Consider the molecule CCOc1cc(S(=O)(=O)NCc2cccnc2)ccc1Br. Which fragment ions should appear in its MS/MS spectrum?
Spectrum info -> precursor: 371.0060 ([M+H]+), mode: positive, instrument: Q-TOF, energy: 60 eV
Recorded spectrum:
78.0350	40	C5H4N+
79.0417	890	C5H5N+
80.0495	308	C5H6N+
91.0549	28	C7H7+
92.0491	76	C6H6N+
93.0575	76	C6H7N+
107.0607	999	C6H7N2+
108.0681	112	C6H8N2+
173.9519	26
Ion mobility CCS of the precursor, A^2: 182.1
